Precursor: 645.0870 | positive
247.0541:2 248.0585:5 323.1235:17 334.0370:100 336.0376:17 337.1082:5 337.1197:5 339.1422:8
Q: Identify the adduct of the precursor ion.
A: [2M+Na]+
Q: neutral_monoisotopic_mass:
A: 311.0495
Q: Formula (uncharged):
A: C13H14ClN3O2S
Q: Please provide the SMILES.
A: O=C(Nc1cnn(CC2CCCO2)c1)c1ccc(Cl)s1
Q: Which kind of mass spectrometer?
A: Bruker timsTOF Pro 2
Q: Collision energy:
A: 40 eV
Q: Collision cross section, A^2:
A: 231.0
